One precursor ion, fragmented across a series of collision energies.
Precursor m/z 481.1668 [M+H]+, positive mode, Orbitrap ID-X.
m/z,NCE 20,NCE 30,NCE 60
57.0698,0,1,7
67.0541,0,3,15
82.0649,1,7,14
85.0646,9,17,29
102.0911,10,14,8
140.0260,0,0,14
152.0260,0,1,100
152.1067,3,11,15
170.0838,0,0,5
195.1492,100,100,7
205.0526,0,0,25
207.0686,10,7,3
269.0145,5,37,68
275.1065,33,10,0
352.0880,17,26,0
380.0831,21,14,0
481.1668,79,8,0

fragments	380.0831 C17H19ClN3O3S+; 352.0880 C16H19ClN3O2S+; 269.0145 C11H10ClN2O2S+; 205.0526 C11H10ClN2+; 195.1492 C11H19N2O+; 152.1067 C9H14NO+; 102.0911 C5H12NO+; 85.0646 C5H9O+
formula	C22H29ClN4O4S
name	1-{[1-(4-CHLOROPHENYL)-3,5-DIMETHYL-1H-PYRAZOL-4-YL]SULFONYL}-N-[(OXOLAN-2-YL)METHYL]PIPERIDINE-4-CARBOXAMIDE
smiles	N(CC1CCCO1)C(=O)C1CCN(S(=O)(=O)c2c(C)nn(-c3ccc(Cl)cc3)c2C)CC1
